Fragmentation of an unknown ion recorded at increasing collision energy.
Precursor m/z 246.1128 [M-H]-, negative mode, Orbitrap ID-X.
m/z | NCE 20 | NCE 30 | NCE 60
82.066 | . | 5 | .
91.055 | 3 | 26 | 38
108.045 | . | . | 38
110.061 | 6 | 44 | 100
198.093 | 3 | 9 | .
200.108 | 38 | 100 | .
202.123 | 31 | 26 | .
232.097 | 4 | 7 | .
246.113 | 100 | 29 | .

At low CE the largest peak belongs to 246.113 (C14H16NO3-); by high CE, 110.061 (C6H8NO-) is largest.
Q: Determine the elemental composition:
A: C14H17NO3
Q: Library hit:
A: 1-(4-METHYLBENZOYL)PIPERIDINE-2-CARBOXYLIC ACID
Q: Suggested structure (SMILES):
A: Cc1ccc(C(=O)N2CCCCC2C(=O)O)cc1
